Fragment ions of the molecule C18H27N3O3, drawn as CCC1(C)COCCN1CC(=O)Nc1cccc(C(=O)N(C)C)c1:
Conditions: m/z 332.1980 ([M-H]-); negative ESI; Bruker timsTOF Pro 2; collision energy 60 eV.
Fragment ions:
strong (>30%): 203.082 163.088
medium (5-30%): 92.051
weak (<5%): 160.040 135.092 133.078 131.040 105.058
